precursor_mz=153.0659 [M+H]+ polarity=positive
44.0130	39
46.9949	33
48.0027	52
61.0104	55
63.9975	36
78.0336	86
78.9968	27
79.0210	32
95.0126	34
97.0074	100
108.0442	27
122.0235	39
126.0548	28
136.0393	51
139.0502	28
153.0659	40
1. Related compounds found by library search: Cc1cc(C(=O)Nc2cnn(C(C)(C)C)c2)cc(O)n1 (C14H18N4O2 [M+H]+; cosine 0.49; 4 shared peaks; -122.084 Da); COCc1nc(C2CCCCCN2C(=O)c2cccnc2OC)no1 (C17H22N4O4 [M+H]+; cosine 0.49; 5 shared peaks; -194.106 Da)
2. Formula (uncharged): C7H8N2O2
3. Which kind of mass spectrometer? Orbitrap ID-X
4. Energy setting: NCE 45%
